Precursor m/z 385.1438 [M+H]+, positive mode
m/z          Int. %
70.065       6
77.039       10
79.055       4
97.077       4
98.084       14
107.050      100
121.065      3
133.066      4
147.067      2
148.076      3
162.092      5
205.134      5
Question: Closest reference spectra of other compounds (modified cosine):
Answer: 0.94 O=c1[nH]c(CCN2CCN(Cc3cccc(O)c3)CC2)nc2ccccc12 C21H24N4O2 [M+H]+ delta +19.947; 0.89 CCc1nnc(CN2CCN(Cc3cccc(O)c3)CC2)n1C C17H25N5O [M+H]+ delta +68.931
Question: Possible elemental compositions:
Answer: C22H21FO5 (-2.0 ppm), C20H21ClN4O2 (+3.2 ppm), C13H26FN4O4PS (-8.1 ppm); 126 CHNOPSFCl formulas within 10 ppm
Question: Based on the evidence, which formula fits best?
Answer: C20H21ClN4O2
Question: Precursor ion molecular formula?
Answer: C20H22ClN4O2+
Question: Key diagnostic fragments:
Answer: 77.039 = phenyl
Question: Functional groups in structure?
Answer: phenol, tertiary amine, benzene ring, piperazine, aryl chloride
Question: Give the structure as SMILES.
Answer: Oc1cccc(CN2CCN(Cc3nnc(-c4ccccc4Cl)o3)CC2)c1
Question: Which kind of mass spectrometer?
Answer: Bruker timsTOF Pro 2
Question: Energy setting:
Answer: 60 eV
Question: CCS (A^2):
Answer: 190.5
